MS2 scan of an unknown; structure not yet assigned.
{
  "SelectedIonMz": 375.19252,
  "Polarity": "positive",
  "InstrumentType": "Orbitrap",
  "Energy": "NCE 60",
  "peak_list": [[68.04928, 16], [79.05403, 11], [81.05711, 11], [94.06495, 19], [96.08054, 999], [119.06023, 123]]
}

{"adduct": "[M+H]+", "formula": "C21H22N6O", "smiles": "CN1CCC(NC(=O)Nc2ccc(C#N)cc2)CC1c1nc2ccccc2[nH]1", "name": "Glasdegib"}
